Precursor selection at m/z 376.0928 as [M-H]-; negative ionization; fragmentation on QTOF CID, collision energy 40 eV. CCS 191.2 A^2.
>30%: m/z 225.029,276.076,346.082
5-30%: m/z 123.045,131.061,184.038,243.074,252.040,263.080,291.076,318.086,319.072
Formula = C18H14F3N3O3
Smiles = o1cc2c(c1C(=O)Nc1cnn(-c3cccc(C(F)(F)F)c3)c1)CCOC2
